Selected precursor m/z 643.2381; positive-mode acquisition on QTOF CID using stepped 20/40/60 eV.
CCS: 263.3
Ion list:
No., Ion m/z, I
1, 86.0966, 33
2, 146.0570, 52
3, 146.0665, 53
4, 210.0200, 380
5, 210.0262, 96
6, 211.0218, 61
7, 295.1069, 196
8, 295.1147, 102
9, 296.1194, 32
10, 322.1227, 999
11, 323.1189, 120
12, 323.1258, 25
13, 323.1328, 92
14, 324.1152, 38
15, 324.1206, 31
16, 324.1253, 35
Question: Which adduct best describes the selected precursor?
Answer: [2M+H]+
Question: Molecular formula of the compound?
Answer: C15H19N3O3S
Question: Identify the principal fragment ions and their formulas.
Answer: 86.0966 C5H12N+
Question: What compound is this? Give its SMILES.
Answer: CC(C)(C)C(C#N)NS(=O)(=O)c1ccc2c(c1)CCC(=O)N2
